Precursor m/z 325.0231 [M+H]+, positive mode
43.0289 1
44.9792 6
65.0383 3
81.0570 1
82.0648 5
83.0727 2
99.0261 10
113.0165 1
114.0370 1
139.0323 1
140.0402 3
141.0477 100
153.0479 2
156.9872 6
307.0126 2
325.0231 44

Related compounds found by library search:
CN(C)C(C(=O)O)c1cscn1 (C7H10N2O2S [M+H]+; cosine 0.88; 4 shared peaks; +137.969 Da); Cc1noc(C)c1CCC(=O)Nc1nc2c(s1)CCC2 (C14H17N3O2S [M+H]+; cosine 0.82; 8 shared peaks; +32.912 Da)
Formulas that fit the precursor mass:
C14H13ClN2OS2 (+0.1 ppm), C11H9Cl2F3N4 (+0.6 ppm), C6H15Cl2FN6S2 (-0.8 ppm), C11H14ClO7P (-2.3 ppm), C7H10ClFN8S2 (+4.9 ppm); 57 CHNOPSFCl formulas within 5 ppm
What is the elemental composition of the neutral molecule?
C14H13ClN2OS2
What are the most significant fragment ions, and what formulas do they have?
156.9872 C7H6ClS+; 141.0477 C6H9N2S+; 140.0402 C6H8N2S+; 44.9792 CHS+
Total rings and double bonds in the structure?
9
Candidate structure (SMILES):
O=C(CSc1ccc(Cl)cc1)Nc1nc2c(s1)CCC2
MS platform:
Orbitrap ID-X
Energy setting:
merged NCE 20/30/60
